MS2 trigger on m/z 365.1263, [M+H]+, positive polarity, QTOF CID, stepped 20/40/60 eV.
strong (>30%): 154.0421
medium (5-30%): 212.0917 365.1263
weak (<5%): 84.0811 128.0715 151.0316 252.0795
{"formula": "C18H21ClN2O4", "name": "1-[2-(3-chlorophenyl)-1-methyl-5-oxopyrrolidine-3-carbonyl]piperidine-3-carboxylic acid", "smiles": "CN1C(=O)CC(C(=O)N2CCCC(C(=O)O)C2)C1c1cccc(Cl)c1"}
